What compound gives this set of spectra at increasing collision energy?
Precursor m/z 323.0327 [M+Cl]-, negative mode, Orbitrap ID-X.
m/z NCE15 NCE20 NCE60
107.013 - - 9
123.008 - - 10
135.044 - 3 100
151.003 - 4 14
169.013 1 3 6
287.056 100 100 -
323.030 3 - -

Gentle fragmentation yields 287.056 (C15H11O6-) as the main ion, while stronger fragmentation makes 135.044 (C8H7O2-) the main ion.
Question: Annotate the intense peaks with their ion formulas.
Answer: 287.056 C15H11O6-; 151.003 C7H3O4-; 135.044 C8H7O2-
Question: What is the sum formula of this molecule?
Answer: C15H12O6
Question: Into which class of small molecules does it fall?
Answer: Phenylpropanoids and polyketides / Flavonoids
Question: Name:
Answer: Isookanin
Question: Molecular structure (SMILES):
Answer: O=C1CC(c2ccc(O)c(O)c2)Oc2c1ccc(O)c2O
